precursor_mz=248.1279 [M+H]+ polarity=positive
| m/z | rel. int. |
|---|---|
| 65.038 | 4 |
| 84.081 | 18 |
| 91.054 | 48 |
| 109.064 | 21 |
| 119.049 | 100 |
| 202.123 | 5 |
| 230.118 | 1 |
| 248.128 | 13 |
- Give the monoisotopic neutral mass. 247.1208
- Best-fit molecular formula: C14H17NO3
- How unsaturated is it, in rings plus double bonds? 7
- Candidate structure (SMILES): Cc1ccc(C(=O)N2CCCCC2C(=O)O)cc1
- Exam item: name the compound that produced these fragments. 1-(4-METHYLBENZOYL)PIPERIDINE-2-CARBOXYLIC ACID
- Which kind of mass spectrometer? Orbitrap ID-X
- CE: stepped or merged NCE 15/20/60
